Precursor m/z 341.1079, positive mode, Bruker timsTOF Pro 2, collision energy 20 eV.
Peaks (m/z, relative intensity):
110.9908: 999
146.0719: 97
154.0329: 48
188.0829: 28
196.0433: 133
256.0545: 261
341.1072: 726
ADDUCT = [M+H]+
FORMULA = C17H16N4O2S
SMILES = O=C(c1cccs1)N1CCOCC1c1ncnn1-c1ccccc1
